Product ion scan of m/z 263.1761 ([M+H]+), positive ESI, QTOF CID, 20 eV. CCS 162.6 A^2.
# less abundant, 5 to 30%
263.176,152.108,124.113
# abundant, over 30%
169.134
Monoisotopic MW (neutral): 262.1681
Best-matching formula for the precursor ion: C15H23N2O2+
Write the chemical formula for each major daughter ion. 169.134 C9H17N2O+; 152.108 C9H14NO+; 124.113 C8H14N+
Suggest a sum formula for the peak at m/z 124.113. C8H14N+
What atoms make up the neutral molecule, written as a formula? C15H22N2O2
SMILES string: CC(C)(CN1CCC(C(N)=O)C1)Oc1ccccc1
Name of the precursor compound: 1-(2-methyl-2-phenoxypropyl)pyrrolidine-3-carboxamide
